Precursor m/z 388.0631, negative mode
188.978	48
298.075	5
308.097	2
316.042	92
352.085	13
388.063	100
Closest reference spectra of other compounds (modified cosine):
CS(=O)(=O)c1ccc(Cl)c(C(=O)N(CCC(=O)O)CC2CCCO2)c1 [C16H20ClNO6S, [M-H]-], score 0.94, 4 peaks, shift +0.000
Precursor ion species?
[M-H]-
Q: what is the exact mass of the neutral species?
389.0700
Candidate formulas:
C16H20ClNO6S (+1.0 ppm), C10H18ClF5N3O3P (+2.4 ppm), C17H15N3O6S (+5.7 ppm); 173 CHNOPSFCl formulas within 10 ppm
Molecular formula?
C16H20ClNO6S
Name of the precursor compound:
3-[1-(2-chloro-5-methanesulfonylphenyl)-N-(oxan-4-yl)formamido]propanoic acid
Enter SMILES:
CS(=O)(=O)c1ccc(Cl)c(C(=O)N(CCC(=O)O)C2CCOCC2)c1
MS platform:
Bruker timsTOF Pro 2
Energy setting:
20 eV
Collision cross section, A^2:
184.2
